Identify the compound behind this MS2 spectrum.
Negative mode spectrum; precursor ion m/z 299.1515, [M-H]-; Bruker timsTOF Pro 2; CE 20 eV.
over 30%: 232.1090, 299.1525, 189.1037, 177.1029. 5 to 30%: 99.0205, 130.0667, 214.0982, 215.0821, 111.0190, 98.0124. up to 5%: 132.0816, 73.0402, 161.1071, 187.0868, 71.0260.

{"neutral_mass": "300.1586", "precursor_ion": "C16H19N4O2-", "formula": "C16H20N4O2", "smiles": "Cc1cccc(C)c1NCC(=O)NCc1nc(C2CC2)no1"}
